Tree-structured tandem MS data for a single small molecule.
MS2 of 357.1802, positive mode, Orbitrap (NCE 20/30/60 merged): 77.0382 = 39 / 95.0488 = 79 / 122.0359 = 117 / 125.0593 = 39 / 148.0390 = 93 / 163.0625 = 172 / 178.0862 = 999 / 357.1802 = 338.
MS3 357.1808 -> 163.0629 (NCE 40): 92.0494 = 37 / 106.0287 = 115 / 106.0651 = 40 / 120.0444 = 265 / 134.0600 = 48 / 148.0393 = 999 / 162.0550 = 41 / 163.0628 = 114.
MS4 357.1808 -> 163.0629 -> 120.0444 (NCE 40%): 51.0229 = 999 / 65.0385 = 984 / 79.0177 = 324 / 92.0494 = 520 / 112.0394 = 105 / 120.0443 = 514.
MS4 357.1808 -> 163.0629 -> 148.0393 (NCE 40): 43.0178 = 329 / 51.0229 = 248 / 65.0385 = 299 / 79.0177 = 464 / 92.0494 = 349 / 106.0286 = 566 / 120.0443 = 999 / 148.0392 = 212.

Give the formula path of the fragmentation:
C20H25N2O4+ -(C11H16NO2)-> C9H9NO2+ -(C2H3O)-> C7H6NO+
C20H25N2O4+ -(C11H16NO2)-> C9H9NO2+ -(CH3)-> C8H6NO2+
Adduct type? [M+H]+
What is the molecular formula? C20H24N2O4
Structure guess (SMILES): c1(OC)cc(OC)ccc1C(C)=NN=C(C)c1ccc(OC)cc1OC
